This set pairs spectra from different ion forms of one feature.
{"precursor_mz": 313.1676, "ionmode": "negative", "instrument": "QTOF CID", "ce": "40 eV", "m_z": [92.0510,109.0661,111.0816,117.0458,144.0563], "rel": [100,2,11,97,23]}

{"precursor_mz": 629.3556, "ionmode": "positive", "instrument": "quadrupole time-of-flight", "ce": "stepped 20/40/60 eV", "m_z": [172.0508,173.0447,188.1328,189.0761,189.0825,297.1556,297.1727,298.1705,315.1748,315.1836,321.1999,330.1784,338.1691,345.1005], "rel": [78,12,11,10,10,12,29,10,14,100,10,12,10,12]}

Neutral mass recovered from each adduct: 314.1749 from 313.1676 as [M-H]-, 314.1742 from 629.3556 as [2M+H]+.
formula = C17H22N4O2
fragments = from the [2M+H]+ precursor, 315.1836 C17H23N4O2+; 297.1727 C17H21N4O+; 189.0761 C9H9N4O+; 172.0508 C9H6N3O+
smiles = CC1(CNC(=O)c2cnn(-c3ccccc3)n2)CCCCC1O
